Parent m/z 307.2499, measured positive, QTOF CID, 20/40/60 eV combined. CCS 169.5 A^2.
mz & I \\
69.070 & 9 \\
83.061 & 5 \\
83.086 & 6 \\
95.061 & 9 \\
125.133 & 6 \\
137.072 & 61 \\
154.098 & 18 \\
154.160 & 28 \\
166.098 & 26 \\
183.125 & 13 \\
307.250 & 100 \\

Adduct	[M+H]+
Neutral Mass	306.2420
Candidate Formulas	C17H30N4O (+2.2 ppm), C16H35ClN2O (-3.8 ppm), C16H34O5 (+6.5 ppm), C10H27FN10 (+7.2 ppm); 7 CHNOPSFCl formulas within 10 ppm
Formula	C17H30N4O
Precursor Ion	C17H31N4O+
Fragments	183.125 C8H15N4O+; 166.098 C8H12N3O+; 154.160 C10H20N+; 154.098 C7H12N3O+; 137.072 C7H9N2O+
Rdbe	5
Groups	amide, secondary amine, pyrazole
Name	2-[(1-methyl-1H-pyrazol-4-yl)methyl]-3-[(2,4,4-trimethylcyclohexyl)amino]propanamide
Smiles	C1CC(C)(C)CC(C)C1NCC(Cc1cnn(C)c1)C(N)=O
